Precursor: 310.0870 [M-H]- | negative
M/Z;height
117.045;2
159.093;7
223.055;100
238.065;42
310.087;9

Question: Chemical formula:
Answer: C13H17N3O4S
Question: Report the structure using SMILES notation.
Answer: CC(NS(=O)(=O)c1ccc2c(cnn2C(C)C)c1)C(=O)O
Question: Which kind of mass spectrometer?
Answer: Orbitrap ID-X
Question: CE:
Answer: NCE 30%
